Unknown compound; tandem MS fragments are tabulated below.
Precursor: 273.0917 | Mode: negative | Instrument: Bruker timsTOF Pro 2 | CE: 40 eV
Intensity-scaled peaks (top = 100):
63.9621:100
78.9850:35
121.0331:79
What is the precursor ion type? [M-H]-
Which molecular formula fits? C11H18N2O4S
Annotation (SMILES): Cc1cc(C(=O)NCCS(=O)(=O)C(C)(C)C)on1
